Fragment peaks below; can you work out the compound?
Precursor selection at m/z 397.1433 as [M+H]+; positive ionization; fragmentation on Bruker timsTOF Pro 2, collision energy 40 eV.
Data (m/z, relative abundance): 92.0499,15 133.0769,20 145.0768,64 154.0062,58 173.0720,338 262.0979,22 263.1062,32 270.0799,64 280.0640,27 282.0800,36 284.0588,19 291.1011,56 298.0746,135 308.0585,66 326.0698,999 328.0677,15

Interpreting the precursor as [M+H]+ gives M = 397.1433 - 1.0073, i.e. 396.1360 Da.
Formula: C21H21ClN4O2, +1.8 ppm, RDBE 13 (one of 160 candidates at 10 ppm).
Diagnostic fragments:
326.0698 C17H13ClN3O2+, loss of pyrrolidine (C4H9N)
308.0585 C17H11ClN3O+, loss of C4H11NO
298.0746 C16H13ClN3O+, loss of C5H9NO
282.0800 C16H13ClN3+, loss of C5H9NO2
270.0799 C15H13ClN3+, loss of C6H9NO2
154.0062 C7H5ClNO+, loss of C14H17N3O
145.0768 C9H9N2+, loss of C12H13ClN2O2
Taken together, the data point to Cc1cccn2c(=O)cc(CNc3ccc(Cl)cc3C(=O)N3CCCC3)nc12 (C21H21ClN4O2).
